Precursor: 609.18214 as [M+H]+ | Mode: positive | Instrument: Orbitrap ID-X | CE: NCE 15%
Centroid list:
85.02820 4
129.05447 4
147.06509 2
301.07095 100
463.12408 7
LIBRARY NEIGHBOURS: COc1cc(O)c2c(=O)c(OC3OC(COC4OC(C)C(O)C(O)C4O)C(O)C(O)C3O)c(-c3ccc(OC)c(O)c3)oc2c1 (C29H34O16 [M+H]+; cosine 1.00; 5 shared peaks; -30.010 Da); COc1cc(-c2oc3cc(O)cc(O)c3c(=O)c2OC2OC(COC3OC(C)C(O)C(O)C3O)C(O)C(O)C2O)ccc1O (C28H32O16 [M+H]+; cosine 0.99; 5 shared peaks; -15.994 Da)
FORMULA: C28H32O15
CLASS: Flavonoid glycosides
NP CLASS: Shikimates and Phenylpropanoids; Flavonoids; Flavonols
SMILES: COc1ccc(-c2oc3cc(OC4OC(C)C(O)C(O)C4O)cc(O)c3c(=O)c2OC2OC(CO)C(O)C(O)C2O)cc1
REPORTED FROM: Asplenium bulbiferum
